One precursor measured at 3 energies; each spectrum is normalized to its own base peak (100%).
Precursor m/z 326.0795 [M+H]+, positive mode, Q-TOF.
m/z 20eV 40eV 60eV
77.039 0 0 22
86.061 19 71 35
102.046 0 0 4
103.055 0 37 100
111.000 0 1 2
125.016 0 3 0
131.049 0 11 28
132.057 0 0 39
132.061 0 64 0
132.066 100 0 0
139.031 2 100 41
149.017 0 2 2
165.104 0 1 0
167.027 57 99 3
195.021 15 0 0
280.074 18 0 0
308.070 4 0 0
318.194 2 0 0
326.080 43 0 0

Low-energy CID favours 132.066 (C5H10NO3+), whereas high-energy CID favours 103.055 (C8H7+).
- Give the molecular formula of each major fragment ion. 280.074 C14H15ClNO3+; 195.021 C10H8ClO2+; 167.027 C9H8ClO+; 139.031 C8H8Cl+; 132.066 C5H10NO3+; 131.049 C9H7O+; 103.055 C8H7+; 86.061 C4H8NO+
- What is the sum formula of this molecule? C15H16ClNO5
- Compound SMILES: O=C(O)C1COCCN1C(=O)C1COc2ccc(Cl)cc2C1
